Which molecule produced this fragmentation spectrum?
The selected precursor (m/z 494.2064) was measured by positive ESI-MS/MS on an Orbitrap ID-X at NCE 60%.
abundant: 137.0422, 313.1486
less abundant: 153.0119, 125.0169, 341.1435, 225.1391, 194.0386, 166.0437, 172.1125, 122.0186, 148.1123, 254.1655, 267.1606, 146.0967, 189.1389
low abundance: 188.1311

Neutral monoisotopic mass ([M+H]+): 494.2064 - 1.0073 = 493.1991 Da
Accurate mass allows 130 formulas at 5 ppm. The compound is C26H31N5OS2 (+4.3 ppm, 14 rings plus double bonds).
Fragment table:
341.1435 C18H21N4OS+, loss of C8H11NS
313.1486 C17H21N4S+, loss of C9H11NOS
194.0386 C8H8N3OS+, loss of C18H24N2S
172.1125 C12H14N+, loss of C14H18N4OS2
166.0437 C7H8N3S+, loss of C19H24N2OS
153.0119 C6H5N2OS+, loss of C20H27N3S
137.0422 C8H9S+, loss of C18H23N5OS
125.0169 C5H5N2S+, loss of C21H27N3OS
122.0186 C7H6S+, loss of C19H26N5OS
Note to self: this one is CSc1ccc(CNC(=O)CSc2nccc(N3CCN(c4cc(C)ccc4C)CC3)n2)cc1, C26H31N5OS2.
